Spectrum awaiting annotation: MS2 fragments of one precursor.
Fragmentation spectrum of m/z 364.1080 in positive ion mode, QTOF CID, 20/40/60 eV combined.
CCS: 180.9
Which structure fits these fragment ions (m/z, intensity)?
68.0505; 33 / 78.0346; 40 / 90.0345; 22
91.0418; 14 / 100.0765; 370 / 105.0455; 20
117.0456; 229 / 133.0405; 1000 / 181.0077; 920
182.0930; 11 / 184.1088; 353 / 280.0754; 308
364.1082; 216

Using [M+H]+, the arithmetic 364.1080 - 1.0073 gives 363.1007 Da for M.
formula_candidates=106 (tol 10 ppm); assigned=C15H17N5O4S; error=+1.6 ppm; rdbe=10
Interpretation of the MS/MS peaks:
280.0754 C12H14N3O3S+, loss of C3H4N2O
184.1088 C8H14N3O2+, loss of C7H4N2O2S
181.0077 C7H5N2O2S+, loss of C8H13N3O2
133.0405 C7H5N2O+, loss of C8H13N3O3S
100.0765 C5H10NO+, loss of C10H8N4O3S
Fragment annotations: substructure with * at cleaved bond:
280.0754 *C1CC(OC)CN1S(=O)(=O)c1c[nH]c2ncccc12
184.1088 *N1CC(OC)CC1c1nc(C)no1
181.0077 *S(=O)(=O)c1c[nH]c2ncccc12
100.0765 *C1CC(OC)CN1*
Hence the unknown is COC1CC(c2nc(C)no2)N(S(=O)(=O)c2c[nH]c3ncccc23)C1, corresponding to C15H17N5O4S.
